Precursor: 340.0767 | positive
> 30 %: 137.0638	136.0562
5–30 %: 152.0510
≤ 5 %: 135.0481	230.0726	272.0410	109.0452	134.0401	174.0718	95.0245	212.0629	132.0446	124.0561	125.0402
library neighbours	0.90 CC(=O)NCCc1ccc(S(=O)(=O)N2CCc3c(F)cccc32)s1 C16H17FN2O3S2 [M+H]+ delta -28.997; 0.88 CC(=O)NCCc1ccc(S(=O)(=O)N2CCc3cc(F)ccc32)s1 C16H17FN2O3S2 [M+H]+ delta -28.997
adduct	[M+H]+
formula	C14H14FN3O4S
precursor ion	C14H15FN3O4S+
fragments	136.0562 C8H7FN+; 134.0401 C8H5FN+; 109.0452 C7H6F+
diagnostic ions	109.0452 = fluorobenzyl
smiles	CCOC(=O)c1cn[nH]c1S(=O)(=O)N1CCc2c(F)cccc21
name	ethyl 5-[(4-fluoro-2,3-dihydro-1H-indol-1-yl)sulfonyl]-1H-pyrazole-4-carboxylate
instrument	Bruker timsTOF Pro 2
collision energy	40 eV
ccs	171.0
